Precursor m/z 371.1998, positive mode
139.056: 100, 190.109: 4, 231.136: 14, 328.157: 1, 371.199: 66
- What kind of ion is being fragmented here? [M+H]+
- Computed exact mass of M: 370.1917
- Which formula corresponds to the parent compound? C19H23FN6O
- Output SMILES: c1(CN2CCN(c3ncnc4c3ncn4CC)CC2)ccc(OC)c(F)c1
- Instrument: Bruker timsTOF Pro 2
- CE: 20 eV
- Collision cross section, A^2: 195.6
